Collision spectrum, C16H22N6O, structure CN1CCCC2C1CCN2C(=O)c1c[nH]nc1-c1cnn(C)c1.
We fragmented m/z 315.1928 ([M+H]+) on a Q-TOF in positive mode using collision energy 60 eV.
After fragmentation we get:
big peaks (over 30%): 84.0811, 96.0816, 112.1128, 113.1083, 120.0563, 134.0362, 148.0514, 175.0625 | mid-size peaks (5 to 30%): 82.0650, 93.0457, 107.0267, 108.0559, 110.0966, 119.0609, 121.0404, 124.1134, 132.0566, 141.1400, 160.0392 | small peaks (up to 5%): 81.0578
CCS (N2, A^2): 166.9
